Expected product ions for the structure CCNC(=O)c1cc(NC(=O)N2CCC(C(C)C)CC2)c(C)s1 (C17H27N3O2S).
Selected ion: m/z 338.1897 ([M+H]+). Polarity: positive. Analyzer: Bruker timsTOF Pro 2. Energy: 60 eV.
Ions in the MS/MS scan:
83.086 (15, C6H11+), 84.082 (13, C5H10N+), 98.097 (27, C6H12N+), 110.007 (33, C5H4NS+), 112.076 (24, C6H10NO+), 112.113 (52, C7H14N+), 138.002 (11, C6H4NOS+), 165.996 (100, C7H4NO2S+)
Ion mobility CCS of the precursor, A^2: 191.1
